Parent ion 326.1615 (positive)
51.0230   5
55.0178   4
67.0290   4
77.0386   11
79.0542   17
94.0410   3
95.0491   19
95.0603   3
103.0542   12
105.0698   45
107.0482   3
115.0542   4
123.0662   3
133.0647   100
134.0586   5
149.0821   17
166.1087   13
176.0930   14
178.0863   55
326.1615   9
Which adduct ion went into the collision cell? [M+H]+. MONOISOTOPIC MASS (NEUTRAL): 325.1539. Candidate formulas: C17H19N5O2 (+1.1 ppm), C13H24FNO7 (+1.7 ppm), C11H25Cl2N7 (-1.9 ppm); 14 CHNOPSFCl formulas within 5 ppm. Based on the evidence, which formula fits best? C17H19N5O2. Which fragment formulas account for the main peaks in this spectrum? 178.0863 C10H12NO2+, 133.0647 C9H9O+, 105.0698 C8H9+, 95.0491 C6H7O+, 79.0542 C6H7+. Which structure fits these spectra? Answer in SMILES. CCc1nn(C)c2n[nH]c(NC(=O)C3CCc4cccc(O)c43)c12. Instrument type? Orbitrap ID-X, MSn scans merged into one pseudo-MS2. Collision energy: NCE 20/30/40/60 merged.
